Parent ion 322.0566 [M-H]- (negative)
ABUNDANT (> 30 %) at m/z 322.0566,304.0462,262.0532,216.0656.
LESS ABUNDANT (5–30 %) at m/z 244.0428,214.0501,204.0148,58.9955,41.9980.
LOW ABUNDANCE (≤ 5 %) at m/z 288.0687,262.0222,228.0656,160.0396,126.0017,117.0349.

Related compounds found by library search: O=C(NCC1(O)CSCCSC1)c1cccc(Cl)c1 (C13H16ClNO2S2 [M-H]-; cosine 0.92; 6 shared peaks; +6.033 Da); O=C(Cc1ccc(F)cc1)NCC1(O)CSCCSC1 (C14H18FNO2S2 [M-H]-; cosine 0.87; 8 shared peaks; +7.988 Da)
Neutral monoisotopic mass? 323.0650
Give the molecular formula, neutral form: C15H17NO3S2
Are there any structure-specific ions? 41.9980 = cyanate
Write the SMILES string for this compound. O=C(NCC1(O)CSCCSC1)c1cc2ccccc2o1
Instrument: Orbitrap ID-X
Which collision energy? NCE 20%
